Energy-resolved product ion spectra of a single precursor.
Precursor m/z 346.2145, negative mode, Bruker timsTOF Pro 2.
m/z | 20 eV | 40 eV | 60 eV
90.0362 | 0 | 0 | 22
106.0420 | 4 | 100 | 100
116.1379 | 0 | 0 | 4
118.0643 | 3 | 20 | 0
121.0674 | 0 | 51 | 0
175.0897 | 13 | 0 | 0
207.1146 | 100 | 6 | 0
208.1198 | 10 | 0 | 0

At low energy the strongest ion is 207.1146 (C11H15N2O2-), but at high energy 106.0420 (C5H4N3-) outgrows it.
adduct	[M-H]-
formula	C19H29N3O3
smiles	COc1ccccc1CCNC(=O)CNC(=O)NC1CCC(C)CC1
